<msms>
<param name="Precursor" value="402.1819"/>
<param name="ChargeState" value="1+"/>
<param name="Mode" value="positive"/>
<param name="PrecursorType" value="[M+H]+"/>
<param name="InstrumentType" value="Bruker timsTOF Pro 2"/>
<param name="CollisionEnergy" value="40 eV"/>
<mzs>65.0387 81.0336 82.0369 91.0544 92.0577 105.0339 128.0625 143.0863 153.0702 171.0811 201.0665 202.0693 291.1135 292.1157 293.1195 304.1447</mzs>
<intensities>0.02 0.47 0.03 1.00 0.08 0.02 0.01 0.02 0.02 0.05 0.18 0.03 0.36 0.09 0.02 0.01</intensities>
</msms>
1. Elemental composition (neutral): C24H23N3O3
2. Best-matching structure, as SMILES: COc1ccc(-c2nn(Cc3ccccc3)cc2C(=O)N(C)Cc2ccco2)cc1
